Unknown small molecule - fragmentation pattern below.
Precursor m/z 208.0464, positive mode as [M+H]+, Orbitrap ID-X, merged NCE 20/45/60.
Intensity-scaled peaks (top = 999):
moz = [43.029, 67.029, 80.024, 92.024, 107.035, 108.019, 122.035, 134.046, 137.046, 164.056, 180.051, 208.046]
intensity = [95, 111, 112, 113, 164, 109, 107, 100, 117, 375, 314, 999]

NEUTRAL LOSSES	CO (carbon monoxide) to 180.051, CO2 (carbon dioxide) to 164.056
FORMULA	C7H5N5O3
CLASS	Organoheterocyclic compounds / Pteridines and derivatives
GROUPS	carboxylic acid; aniline nitrogen; pyrimidine
SMILES	Nc1nc(=O)c2nc(C(=O)O)cnc2[nH]1
NAME	pterin-6-carboxylic acid
